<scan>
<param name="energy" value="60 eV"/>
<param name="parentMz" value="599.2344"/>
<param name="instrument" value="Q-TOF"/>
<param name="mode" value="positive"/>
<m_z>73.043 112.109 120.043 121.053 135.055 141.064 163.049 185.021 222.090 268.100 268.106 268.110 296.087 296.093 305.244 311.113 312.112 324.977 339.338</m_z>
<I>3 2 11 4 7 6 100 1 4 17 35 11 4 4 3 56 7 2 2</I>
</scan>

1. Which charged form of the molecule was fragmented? [2M+Na]+
2. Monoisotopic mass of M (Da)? 288.1222
3. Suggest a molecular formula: C14H16N4O3
4. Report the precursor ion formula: C28H32N8NaO6+
5. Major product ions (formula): 268.106 C13H15N3NaO2+; 163.049 C8H7N2O2+; 120.043 C5H7NNaO+
6. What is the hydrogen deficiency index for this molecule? 9
7. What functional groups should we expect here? lactam; methoxy; benzene ring
8. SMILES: COc1cccc(-c2noc(NC3CCN(C)C3=O)n2)c1
9. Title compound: 3-{[3-(3-methoxyphenyl)-1,2,4-oxadiazol-5-yl]amino}-1-methylpyrrolidin-2-one
